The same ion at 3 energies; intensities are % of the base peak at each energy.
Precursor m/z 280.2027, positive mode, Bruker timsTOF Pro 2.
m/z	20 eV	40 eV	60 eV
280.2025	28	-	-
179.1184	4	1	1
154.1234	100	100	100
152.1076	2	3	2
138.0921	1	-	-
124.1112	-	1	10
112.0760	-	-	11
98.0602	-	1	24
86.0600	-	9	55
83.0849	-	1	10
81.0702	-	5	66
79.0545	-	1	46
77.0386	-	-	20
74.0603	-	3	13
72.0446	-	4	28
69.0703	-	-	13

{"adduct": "[M+H]+", "formula": "C15H25N3O2", "smiles": "CC(C)(C)c1nc(CN2CCOC3CCCCC32)no1", "name": "4-[(5-tert-butyl-1,2,4-oxadiazol-3-yl)methyl]-octahydro-2H-1,4-benzoxazine"}
